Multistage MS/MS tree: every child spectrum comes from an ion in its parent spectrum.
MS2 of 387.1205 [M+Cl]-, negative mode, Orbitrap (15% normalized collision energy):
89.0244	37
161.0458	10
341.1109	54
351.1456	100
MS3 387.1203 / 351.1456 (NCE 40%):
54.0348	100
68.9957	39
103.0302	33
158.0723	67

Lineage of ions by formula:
C17H19ClF3N4O-, minus ClH gives C17H18F3N4O-
Question: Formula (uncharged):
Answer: C17H19F3N4O
Question: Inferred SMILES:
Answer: Cn1nc(-c2cccnc2)cc1C(=O)NC1(C(F)(F)F)CCCCC1
